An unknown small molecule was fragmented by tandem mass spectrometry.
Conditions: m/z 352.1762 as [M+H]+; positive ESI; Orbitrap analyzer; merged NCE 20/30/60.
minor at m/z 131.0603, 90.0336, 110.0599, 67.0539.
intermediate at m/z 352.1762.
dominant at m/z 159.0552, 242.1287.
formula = C19H21N5O2
smiles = Cc1ccc(OC2CCCN(C(=O)c3c(C)nc4ccccn34)C2)nn1
